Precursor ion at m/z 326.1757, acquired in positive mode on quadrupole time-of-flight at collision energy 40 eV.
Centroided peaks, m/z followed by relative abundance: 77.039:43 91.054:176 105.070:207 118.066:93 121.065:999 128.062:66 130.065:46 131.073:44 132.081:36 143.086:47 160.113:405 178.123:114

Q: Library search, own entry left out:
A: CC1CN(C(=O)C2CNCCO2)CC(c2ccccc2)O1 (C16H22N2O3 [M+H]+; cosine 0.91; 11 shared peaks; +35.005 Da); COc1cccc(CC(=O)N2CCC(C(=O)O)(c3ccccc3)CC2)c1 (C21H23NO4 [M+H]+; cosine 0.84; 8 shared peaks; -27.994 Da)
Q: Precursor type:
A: [M+H]+
Q: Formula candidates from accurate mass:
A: C12H25ClFN5O2 (+1.1 ppm), C20H23NO3 (+1.9 ppm), C15H24ClN5O (+4.6 ppm), C15H23F4NO2 (+5.9 ppm), C13H20FN7O2 (+6.7 ppm); 29 CHNOPSFCl formulas within 10 ppm
Q: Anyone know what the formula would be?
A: C20H23NO3
Q: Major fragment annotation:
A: 178.123 C11H16NO+; 160.113 C11H14N+; 143.086 C11H11+; 128.062 C10H8+; 121.065 C8H9O+; 118.066 C8H8N+; 105.070 C8H9+; 91.054 C7H7+
Q: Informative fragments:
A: 91.054 = benzyl/tropylium; 77.039 = phenyl
Q: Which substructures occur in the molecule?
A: amide, methoxy, benzene ring, morpholine
Q: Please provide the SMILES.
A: COc1cccc(CC(=O)N2CC(C)OC(c3ccccc3)C2)c1
